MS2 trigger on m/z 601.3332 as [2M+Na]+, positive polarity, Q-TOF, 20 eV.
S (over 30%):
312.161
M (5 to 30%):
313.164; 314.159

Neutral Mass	289.1712
Formula	C14H27NO3S
Fragments	312.161 C14H27NNaO3S+
